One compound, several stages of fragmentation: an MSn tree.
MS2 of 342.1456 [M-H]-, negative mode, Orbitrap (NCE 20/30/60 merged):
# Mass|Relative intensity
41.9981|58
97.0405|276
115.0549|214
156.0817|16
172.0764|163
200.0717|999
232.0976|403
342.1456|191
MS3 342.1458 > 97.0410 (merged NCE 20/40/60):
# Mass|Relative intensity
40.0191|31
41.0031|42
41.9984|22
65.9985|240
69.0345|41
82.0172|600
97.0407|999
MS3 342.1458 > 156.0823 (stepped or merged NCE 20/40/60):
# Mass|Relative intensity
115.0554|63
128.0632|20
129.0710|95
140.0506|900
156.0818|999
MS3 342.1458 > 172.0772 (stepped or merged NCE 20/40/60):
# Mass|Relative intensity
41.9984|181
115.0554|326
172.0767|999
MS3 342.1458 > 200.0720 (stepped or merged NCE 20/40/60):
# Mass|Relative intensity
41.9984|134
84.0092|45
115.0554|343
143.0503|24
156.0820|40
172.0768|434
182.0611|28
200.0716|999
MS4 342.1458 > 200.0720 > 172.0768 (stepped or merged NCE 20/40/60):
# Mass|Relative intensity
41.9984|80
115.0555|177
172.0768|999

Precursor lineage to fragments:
C18H20N3O4- -(C14H15NO3)-> C4H5N2O-
C18H20N3O4- -(C7H10N2O4)-> C11H10N-
C18H20N3O4- -(C7H10N2O3)-> C11H10NO-
C18H20N3O4- -(C6H10N2O2)-> C12H10NO2- -(CO)-> C11H10NO-
{"formula": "C18H21N3O4", "smiles": "c1(CC(NC(=O)C2Cc3ccccc3C2)C(=O)OC)c[nH]n(C)c1=O"}
